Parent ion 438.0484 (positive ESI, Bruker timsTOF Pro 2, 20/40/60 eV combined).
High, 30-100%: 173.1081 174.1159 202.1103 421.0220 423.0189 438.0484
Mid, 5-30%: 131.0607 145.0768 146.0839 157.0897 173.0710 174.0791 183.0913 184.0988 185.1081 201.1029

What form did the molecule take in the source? [M+H]+. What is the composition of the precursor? C18H21BrN3O3S+. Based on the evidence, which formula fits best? C18H20BrN3O3S. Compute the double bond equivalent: 10. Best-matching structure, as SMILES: C1CCCN(c2ccc(NS(=O)(=O)c3cccc(Br)c3)c(C(N)=O)c2)C1.
